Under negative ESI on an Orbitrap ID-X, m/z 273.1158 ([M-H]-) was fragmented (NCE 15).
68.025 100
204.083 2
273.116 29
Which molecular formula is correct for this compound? C14H15FN4O. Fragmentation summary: 68.025 C2H2N3-. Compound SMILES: Cc1cc(C(=O)NC2CC(n3cncn3)C2)ccc1F.
